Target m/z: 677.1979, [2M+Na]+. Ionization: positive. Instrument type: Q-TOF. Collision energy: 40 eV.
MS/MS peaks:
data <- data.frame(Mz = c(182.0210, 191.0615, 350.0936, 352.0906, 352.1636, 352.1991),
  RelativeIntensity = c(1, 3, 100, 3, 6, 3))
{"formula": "C17H17N3O2S", "name": "2-(1,2-benzoxazol-3-yl)-N-[1-(1,3-thiazol-2-yl)cyclopentyl]acetamide", "smiles": "O=C(Cc1noc2ccccc12)NC1(c2nccs2)CCCC1"}
